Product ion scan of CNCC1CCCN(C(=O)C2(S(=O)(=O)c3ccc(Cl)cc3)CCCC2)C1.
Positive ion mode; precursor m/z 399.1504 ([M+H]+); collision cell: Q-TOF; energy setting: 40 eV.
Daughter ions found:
dominant, 30-100% at m/z 95.0497,140.1081,158.9675,181.1472,192.1393,223.1814.
intermediate, 5-30% at m/z 84.0817,97.0891,98.0965,127.1235,129.1396,166.1235,180.1394,183.1502,205.1707,399.1518.
Ion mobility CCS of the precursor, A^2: 188.5
